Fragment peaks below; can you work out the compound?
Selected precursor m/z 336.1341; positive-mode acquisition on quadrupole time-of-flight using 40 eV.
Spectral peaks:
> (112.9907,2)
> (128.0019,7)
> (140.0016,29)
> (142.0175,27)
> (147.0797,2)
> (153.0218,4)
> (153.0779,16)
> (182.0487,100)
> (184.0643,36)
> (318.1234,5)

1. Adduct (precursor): [M+H]+
2. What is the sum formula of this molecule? C14H18ClN7O
3. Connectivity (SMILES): CC(C)c1nnc(NC(=O)c2nc(N3CCCC3)ncc2Cl)[nH]1
4. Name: 5-chloro-N-[5-(propan-2-yl)-4H-1,2,4-triazol-3-yl]-2-(pyrrolidin-1-yl)pyrimidine-4-carboxamide
